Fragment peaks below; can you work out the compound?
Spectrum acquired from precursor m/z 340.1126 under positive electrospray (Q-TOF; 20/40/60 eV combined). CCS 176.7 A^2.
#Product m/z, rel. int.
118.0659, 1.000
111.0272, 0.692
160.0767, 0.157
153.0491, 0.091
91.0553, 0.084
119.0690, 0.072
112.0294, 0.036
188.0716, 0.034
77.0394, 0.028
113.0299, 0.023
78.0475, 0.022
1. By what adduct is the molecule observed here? [M+H]+
2. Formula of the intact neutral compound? C18H17N3O2S
3. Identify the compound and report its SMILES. CC(=O)N1c2ccccc2CC1c1nc(Cc2ccc(C)s2)no1
